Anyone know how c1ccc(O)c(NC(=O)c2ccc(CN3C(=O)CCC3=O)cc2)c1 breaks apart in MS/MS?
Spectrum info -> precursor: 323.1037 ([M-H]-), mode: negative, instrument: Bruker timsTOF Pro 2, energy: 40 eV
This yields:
strong (>30%): 98.0258 [C4H4NO2-]
medium (5-30%): 134.0250 [C7H4NO2-] 196.0775 [C13H10NO-]
weak (<5%): 323.1068 [C18H15N2O4-]
Collision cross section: 183.9
